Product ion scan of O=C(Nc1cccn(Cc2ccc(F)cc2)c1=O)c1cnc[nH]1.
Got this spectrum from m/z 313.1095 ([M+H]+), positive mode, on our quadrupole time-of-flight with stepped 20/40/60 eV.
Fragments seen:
#ProductMz|intensity|Annotation
109.0454|100|C7H6F+
219.0935|31|C12H12FN2O+
313.1103|17|C16H14FN4O2+
295.0997|11|C16H12FN4O+
83.0299|8|
95.0247|7|
Collision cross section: 172.0
